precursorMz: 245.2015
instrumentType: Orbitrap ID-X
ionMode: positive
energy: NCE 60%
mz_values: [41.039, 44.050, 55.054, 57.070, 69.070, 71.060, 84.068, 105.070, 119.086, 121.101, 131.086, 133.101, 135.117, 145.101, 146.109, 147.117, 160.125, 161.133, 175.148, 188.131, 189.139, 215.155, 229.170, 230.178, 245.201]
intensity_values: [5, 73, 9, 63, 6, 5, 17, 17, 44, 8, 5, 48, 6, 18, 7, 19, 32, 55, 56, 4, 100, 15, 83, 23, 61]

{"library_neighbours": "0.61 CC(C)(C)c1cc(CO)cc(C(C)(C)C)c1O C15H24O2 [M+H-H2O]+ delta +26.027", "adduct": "[M+H]+", "neutral_mass": "244.1939", "candidate_formulas": "C16H24N2 (+1.1 ppm), C13H25FN2O (-3.6 ppm)", "formula": "C16H24N2", "fragments": "229.170 C15H21N2+; 189.139 C12H17N2+; 175.148 C13H19+; 161.133 C12H17+; 160.125 C12H16+; 119.086 C9H11+; 57.070 C4H9+; 44.050 C2H6N+", "smiles": "Cc1cc(C(C)(C)C)cc(C)c1CC1=NCCN1", "name": "xylometazoline"}
